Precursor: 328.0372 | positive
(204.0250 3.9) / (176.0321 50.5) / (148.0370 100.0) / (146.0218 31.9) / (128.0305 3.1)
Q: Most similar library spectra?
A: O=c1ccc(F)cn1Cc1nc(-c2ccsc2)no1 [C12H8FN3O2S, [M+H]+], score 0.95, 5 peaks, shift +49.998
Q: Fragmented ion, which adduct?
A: [M+H]+
Q: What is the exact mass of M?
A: 327.0289
Q: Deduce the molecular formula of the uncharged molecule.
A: C13H8F3N3O2S
Q: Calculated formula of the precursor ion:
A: C13H9F3N3O2S+
Q: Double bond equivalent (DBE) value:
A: 10
Q: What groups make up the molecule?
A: pyridine; thiophene; trifluoromethyl
Q: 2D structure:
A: O=c1c(C(F)(F)F)cccn1Cc1nc(-c2ccsc2)no1
Q: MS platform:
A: Bruker timsTOF Pro 2
Q: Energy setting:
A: 40 eV
Q: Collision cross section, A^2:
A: 165.7
